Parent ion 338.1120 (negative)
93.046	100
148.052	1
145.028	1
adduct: [M-H]-
formula: C16H16F3N3O2
smiles: COC(C(=O)N1CCc2nc[nH]c2C1)c1ccccc1C(F)(F)F
instrument: Bruker timsTOF Pro 2
collision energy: 60 eV
ccs: 170.8
